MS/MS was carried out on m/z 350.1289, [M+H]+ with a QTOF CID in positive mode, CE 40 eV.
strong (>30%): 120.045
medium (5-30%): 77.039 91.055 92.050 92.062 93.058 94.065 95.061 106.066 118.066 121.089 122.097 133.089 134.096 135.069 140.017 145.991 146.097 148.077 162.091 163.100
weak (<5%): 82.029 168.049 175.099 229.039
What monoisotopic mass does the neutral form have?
349.1209
Elemental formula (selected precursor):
C15H20N5O3S+
Main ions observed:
148.077 C9H10NO+, 122.097 C8H12N+, 120.045 C7H6NO+, 94.065 C6H8N+, 93.058 C6H7N+
What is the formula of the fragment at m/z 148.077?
C9H10NO+
Which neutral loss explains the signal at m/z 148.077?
C6H10N4O2S
Do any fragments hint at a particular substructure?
77.039 = phenyl
Formula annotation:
C15H19N5O3S
What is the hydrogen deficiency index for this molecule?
9
Substructures:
amide; benzene ring
Tentative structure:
CCN(C(=O)CS(=O)(=O)Cc1nnnn1C1CC1)c1ccccc1
